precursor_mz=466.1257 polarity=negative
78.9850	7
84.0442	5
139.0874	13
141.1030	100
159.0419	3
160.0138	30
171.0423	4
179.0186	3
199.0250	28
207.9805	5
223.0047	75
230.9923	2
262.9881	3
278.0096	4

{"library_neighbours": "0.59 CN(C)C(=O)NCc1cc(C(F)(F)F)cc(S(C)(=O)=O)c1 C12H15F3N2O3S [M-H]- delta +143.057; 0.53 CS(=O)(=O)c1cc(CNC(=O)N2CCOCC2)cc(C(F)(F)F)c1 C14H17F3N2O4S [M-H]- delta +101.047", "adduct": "[M+HCOO]-", "candidate_formulas": "C11H24FN5O9S (-0.9 ppm), C15H25ClN5O5P (-1.6 ppm), C17H22F3N3O4S (-1.9 ppm), C16H28N3O4PS2 (+3.8 ppm), C14H30Cl2N3O5P (-6.0 ppm); 193 CHNOPSFCl formulas within 10 ppm", "formula": "C17H22F3N3O4S", "fragments": "223.0047 C8H6F3O2S-; 141.1030 C7H13N2O-; 139.0874 C7H11N2O-", "rdbe": "7", "smiles": "CC(=O)NC1CCN(C(=O)NCc2cc(C(F)(F)F)cc(S(C)(=O)=O)c2)CC1", "instrument": "Bruker timsTOF Pro 2", "collision_energy": "60 eV", "ccs": "197.3"}
